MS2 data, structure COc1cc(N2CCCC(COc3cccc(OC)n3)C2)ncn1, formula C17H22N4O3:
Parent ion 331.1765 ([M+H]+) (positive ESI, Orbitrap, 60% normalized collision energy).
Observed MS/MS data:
S over 30%:
152.0816 [C7H10N3O+]
M 5 to 30%:
81.0696 [C6H9+]; 111.0550 [C5H7N2O+]; 138.0660 [C6H8N3O+]; 206.1289 [C11H16N3O+]
W up to 5%:
44.0494 [C2H6N+]; 79.0540 [C6H7+]; 109.0394 [C5H5N2O+]; 165.1021 [C9H13N2O+]; 178.0975 [C9H12N3O+]; 192.1131 [C10H14N3O+]
